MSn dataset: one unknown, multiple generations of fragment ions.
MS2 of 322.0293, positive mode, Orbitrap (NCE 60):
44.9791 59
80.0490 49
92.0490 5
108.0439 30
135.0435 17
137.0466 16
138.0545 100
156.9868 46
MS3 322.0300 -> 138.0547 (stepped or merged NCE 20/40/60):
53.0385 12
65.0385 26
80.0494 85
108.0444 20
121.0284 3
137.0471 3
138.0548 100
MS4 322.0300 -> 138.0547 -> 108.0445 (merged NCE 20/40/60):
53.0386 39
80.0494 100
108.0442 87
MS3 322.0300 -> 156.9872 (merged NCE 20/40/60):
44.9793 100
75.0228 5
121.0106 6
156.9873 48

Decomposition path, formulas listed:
C15H13ClNO3S+ -(C8H5ClOS)-> C7H8NO2+ -(CH2O)-> C6H6NO+
C15H13ClNO3S+ -(C8H7NO3)-> C7H6ClS+
Adduct: [M+H]+
Formula: C15H12ClNO3S
Smiles: O=C(CSc1ccc(Cl)cc1)Nc1ccc2c(c1)OCO2
